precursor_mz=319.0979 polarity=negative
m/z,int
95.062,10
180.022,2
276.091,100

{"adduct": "[M-H]-", "formula": "C15H17ClN4O2", "smiles": "Cc1c(C(=O)NC(C)(C(N)=O)c2cccc(Cl)c2)cnn1C", "instrument": "Bruker timsTOF Pro 2", "collision_energy": "20/40/60 eV combined", "ccs": "178.0"}
